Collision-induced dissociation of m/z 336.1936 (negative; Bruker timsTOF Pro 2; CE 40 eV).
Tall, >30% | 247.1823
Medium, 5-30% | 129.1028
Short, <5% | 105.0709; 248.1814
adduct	[M+HCOO]-
formula	C16H25N3O2
smiles	CCC(C)C(NC(N)=O)C(=O)NCC(C)c1ccccc1
